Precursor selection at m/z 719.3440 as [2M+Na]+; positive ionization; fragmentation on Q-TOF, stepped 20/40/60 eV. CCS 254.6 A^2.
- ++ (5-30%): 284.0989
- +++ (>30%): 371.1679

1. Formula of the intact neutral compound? C15H23F3N4O2
2. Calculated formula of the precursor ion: C30H46F6N8NaO4+
